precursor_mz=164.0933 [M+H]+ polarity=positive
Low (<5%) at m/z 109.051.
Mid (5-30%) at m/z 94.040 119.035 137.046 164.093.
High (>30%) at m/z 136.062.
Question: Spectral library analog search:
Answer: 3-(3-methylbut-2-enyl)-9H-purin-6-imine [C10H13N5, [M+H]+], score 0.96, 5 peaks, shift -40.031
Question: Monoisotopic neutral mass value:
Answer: 163.0858
Question: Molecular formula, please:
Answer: C7H9N5
Question: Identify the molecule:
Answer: 9-Ethyladenine
Question: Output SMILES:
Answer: CCn1cnc2c(N)ncnc21
Question: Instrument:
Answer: Orbitrap ID-X
Question: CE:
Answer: NCE 45%
